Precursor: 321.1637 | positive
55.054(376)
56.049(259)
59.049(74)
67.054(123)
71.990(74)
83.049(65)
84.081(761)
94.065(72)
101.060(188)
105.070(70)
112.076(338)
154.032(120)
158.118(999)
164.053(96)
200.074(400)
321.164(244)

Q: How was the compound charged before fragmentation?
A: [M+H]+
Q: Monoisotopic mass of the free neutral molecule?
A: 320.1558
Q: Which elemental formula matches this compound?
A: C17H24N2O2S
Q: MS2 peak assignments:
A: 200.074 C9H14NO2S+; 158.118 C8H16NO2+; 112.076 C6H10NO+; 84.081 C5H10N+; 55.054 C4H7+
Q: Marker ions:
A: 84.081 = tetrahydropyridinium (piperidine type)
Q: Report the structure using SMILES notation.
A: CCOC(=O)C1CCCN(C(=S)Nc2cc(C)cc(C)c2)C1
Q: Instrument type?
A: Orbitrap ID-X, MSn scans merged into one pseudo-MS2
Q: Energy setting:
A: merged NCE 20/30/40/60
